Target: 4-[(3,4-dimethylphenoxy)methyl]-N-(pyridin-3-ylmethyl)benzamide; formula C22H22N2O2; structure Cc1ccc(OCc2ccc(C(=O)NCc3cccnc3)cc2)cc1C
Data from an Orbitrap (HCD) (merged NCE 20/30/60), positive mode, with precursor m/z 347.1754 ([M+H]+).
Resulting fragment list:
strong (>30%): 118.0409 225.1024 226.1102 347.1754
medium (5-30%): 90.0460 91.0539 107.0600 108.0678
